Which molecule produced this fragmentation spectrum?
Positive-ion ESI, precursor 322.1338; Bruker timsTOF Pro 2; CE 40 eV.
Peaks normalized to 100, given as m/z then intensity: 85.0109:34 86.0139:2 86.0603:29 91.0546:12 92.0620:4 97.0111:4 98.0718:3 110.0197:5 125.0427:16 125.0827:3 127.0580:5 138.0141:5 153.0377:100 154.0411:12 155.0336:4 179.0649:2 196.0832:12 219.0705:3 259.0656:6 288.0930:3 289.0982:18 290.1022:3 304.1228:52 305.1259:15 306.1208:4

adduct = [M+H]+
neutral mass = 321.1259
precursor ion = C14H20N5O2S+
fragments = 304.1228 C14H18N5OS+; 289.0982 C13H15N5OS+; 259.0656 C12H11N4OS+; 196.0832 C7H10N5O2+; 153.0377 C8H9OS+; 125.0427 C7H9S+; 86.0603 C4H8NO+; 85.0109 C4H5S+
neutral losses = H2O (water) to 304.1228
formula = C14H19N5O2S
rdbe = 8
groups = amide; thiophene
smiles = CC(C)c1ccc(C(=O)Nc2ncn(CC(=O)N(C)C)n2)s1
